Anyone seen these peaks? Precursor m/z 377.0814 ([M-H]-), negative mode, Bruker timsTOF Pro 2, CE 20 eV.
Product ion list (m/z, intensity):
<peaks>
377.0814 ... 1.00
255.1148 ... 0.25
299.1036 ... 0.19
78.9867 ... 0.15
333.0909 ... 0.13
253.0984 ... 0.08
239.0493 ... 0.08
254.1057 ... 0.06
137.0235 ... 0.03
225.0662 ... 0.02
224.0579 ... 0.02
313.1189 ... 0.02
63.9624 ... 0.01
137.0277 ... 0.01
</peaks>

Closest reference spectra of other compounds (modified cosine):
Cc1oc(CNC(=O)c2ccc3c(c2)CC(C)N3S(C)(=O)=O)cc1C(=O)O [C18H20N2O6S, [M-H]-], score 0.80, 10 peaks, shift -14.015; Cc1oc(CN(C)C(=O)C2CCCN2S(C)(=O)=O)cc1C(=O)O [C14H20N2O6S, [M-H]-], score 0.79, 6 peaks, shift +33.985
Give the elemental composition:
C17H18N2O6S
Identify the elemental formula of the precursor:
C17H17N2O6S-
Which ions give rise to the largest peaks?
333.0909 C16H17N2O4S-, 299.1036 C16H15N2O4-, 255.1148 C15H15N2O2-, 253.0984 C15H13N2O2-, 78.9867 CH3O2S-
Propose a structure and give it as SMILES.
Cc1oc(CNC(=O)c2ccc3c(c2)CCN3S(C)(=O)=O)cc1C(=O)O
